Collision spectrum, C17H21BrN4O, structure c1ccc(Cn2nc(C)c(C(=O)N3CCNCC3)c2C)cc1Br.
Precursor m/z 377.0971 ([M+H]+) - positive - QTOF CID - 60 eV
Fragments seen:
```text
- 89.0398 ... 7
- 90.0472 ... 10
- 168.9655 ... 100
```
CCS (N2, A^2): 182.4
